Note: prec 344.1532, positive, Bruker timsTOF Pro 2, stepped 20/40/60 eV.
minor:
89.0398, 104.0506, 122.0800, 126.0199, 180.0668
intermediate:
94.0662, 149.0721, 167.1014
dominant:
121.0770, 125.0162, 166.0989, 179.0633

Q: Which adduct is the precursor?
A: [M+H]+
Q: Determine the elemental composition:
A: C19H22ClN3O
Q: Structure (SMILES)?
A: C1(NC(=O)C2CCCc3[nH]cnc32)(c2ccc(Cl)cc2)CCCC1
